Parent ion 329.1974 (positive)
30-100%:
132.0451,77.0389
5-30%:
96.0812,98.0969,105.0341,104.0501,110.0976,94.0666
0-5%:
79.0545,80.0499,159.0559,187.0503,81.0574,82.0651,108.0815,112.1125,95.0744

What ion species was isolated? [M+H]+
Identify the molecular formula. C18H24N4O2
Major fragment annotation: 110.0976 C7H12N+; 105.0341 C7H5O+; 104.0501 C7H6N+; 98.0969 C6H12N+; 96.0812 C6H10N+; 94.0666 C6H8N+; 79.0545 C6H7+; 77.0389 C6H5+
What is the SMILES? c1ccc2c(=O)cnn(CC(=O)N3CCC(CN(C)C)CC3)c2c1
MS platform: Bruker timsTOF Pro 2
CE: 60 eV
Collision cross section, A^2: 167.8
